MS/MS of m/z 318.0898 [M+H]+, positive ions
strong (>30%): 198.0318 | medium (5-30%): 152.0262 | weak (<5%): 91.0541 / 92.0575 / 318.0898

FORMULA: C17H16ClNO3
FRAGMENTS: 198.0318 C9H9ClNO2+; 152.0262 C8H7ClN+; 91.0541 C7H7+
SMILES: Cc1c(Cl)cccc1NC(CC(=O)c1ccccc1)C(=O)O
INSTRUMENT: Orbitrap ID-X
COLLISION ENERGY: 15% (normalized)
